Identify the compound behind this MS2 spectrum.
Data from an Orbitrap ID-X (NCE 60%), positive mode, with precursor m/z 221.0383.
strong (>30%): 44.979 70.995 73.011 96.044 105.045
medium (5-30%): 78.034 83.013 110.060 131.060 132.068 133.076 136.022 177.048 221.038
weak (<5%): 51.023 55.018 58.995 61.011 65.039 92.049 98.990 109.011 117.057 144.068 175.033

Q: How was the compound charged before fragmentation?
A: [M+H]+
Q: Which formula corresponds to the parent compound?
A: C10H8N2O2S
Q: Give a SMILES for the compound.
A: Cc1nc(-c2ccccn2)sc1C(=O)O
